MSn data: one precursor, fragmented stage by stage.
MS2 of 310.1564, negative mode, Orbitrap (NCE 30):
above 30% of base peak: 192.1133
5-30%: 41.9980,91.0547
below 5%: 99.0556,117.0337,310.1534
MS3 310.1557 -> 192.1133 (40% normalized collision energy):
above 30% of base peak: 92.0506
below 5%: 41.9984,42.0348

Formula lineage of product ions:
C18H20N3O2- -(C8H6O)-> C10H14N3O-
{"adduct": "[M-H]-", "formula": "C18H21N3O2", "smiles": "Cc1ccc(C(=O)NCCCNC(=O)Cc2ccccc2)cn1"}
